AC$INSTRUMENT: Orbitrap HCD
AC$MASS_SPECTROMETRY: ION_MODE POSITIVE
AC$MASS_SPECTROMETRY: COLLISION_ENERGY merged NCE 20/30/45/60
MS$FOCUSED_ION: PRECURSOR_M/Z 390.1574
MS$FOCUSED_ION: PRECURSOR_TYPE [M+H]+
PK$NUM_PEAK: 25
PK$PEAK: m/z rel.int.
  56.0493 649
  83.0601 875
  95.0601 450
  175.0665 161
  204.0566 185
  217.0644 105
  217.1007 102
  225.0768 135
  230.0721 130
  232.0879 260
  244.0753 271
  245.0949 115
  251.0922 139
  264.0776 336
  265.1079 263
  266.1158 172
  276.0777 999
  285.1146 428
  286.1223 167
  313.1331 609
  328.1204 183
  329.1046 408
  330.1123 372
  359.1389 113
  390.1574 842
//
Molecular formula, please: C18H20FN5O4. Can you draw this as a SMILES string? N1(c2nc3c(cc2F)c(=O)c(C(=O)O)cn3C2CC2)CC(=NOC)C(CN)C1. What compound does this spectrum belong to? Gemifloxacin.
